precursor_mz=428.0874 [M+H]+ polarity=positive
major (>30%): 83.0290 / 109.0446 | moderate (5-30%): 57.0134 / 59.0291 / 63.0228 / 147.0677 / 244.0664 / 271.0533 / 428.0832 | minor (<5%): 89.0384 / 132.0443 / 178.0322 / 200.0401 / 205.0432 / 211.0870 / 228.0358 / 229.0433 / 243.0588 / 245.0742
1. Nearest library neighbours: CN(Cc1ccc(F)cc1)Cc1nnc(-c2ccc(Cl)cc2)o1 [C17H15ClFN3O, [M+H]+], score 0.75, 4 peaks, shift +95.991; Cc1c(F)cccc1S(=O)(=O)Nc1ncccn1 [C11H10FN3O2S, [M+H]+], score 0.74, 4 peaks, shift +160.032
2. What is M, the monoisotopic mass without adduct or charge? 427.0802
3. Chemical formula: C21H15F2N3O3S
4. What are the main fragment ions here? 243.0588 C13H11N2OS+; 109.0446 C7H6F+
5. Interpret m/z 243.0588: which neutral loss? C8H5F2NO2
6. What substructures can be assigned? sulfonamide; benzene ring; aryl fluoride
7. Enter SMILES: O=S(=O)(NCc1ccc(F)cc1)c1ccccc1-c1nc(-c2ccc(F)cc2)no1
8. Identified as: 2-[3-(4-FLUOROPHENYL)-1,2,4-OXADIAZOL-5-YL]-N-[(4-FLUOROPHENYL)METHYL]BENZENE-1-SULFONAMIDE
9. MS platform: Orbitrap ID-X, MSn scans merged into one pseudo-MS2
10. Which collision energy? stepped or merged NCE 20/40/45/60
